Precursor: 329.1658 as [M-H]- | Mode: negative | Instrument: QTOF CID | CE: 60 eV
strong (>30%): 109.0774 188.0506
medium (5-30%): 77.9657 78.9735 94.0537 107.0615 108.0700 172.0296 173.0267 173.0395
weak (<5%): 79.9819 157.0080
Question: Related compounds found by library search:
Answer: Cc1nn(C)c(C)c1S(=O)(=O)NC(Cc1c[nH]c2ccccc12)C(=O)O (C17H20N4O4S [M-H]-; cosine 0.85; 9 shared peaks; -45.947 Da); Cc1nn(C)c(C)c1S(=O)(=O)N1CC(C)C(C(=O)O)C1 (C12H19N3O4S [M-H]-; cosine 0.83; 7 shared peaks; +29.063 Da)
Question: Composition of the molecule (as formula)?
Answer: C14H26N4O3S
Question: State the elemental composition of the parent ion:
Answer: C14H25N4O3S-
Question: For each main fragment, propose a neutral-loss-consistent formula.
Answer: 109.0774 C6H9N2-, 78.9735 HNO2S-, 77.9657 NO2S-
Question: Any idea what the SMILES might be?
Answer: Cc1nn(C)c(C)c1S(=O)(=O)NCC(O)CN1CCCCC1
